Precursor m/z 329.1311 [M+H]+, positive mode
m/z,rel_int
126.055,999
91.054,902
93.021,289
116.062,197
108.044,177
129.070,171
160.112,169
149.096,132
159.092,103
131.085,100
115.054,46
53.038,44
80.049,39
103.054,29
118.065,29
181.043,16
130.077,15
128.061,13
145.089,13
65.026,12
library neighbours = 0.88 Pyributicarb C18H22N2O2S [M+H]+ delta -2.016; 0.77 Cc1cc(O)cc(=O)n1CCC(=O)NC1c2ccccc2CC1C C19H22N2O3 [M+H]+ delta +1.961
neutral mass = 328.1245
formula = C18H20N2O2S
fragments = 129.070 C10H9+, 116.062 C9H8+, 108.044 C6H6NO+, 93.021 C5H3NO+, 91.054 C7H7+
class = Tetralins
name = Liranaftate
smiles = C1CCc2cc(OC(=S)N(C)c3cccc(OC)n3)ccc2C1
instrument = Orbitrap ID-X
collision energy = NCE 60%
